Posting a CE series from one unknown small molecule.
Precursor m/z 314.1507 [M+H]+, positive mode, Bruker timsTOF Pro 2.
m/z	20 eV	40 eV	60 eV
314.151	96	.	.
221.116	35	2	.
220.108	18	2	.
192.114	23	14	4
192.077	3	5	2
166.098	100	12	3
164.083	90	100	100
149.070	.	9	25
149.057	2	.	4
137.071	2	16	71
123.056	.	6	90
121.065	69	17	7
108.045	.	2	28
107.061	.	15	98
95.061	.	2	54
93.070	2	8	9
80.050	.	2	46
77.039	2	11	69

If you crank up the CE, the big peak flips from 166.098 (C8H12N3O+) to 164.083 (C8H10N3O+).
FORMULA: C17H19N3O3
SMILES: CC(Oc1ccccc1)C(=O)N1CCc2c(ncn(C)c2=O)C1
